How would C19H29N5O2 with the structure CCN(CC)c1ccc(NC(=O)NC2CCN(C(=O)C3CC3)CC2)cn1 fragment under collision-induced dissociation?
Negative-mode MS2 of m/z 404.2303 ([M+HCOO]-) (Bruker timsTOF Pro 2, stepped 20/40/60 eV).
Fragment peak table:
**abundant (30-100%)** 358.2261 [C19H28N5O2-]; 164.1195 [C9H14N3-]; 135.0808 [C9H11O-]; 120.0570 [C6H6N3-]
